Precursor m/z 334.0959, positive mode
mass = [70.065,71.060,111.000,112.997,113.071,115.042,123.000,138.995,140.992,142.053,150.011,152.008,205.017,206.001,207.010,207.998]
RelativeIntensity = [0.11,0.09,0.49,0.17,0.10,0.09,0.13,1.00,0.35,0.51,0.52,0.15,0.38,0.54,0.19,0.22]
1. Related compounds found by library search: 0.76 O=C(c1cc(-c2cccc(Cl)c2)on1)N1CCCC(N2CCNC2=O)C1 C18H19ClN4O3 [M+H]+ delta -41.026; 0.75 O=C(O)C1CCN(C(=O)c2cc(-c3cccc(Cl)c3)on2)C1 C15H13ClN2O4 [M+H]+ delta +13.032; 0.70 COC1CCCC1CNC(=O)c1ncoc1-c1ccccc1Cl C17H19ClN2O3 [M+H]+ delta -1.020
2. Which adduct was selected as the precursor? [M+H]+
3. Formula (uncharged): C16H16ClN3O3
4. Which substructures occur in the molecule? amide, benzene ring, piperazine, aryl chloride
5. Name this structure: 1-{4-[5-(3-chlorophenyl)-1,2-oxazole-3-carbonyl]piperazin-1-yl}ethan-1-one
6. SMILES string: CC(=O)N1CCN(C(=O)c2cc(-c3cccc(Cl)c3)on2)CC1
7. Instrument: Bruker timsTOF Pro 2
8. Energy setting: 60 eV
9. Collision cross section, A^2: 182.3
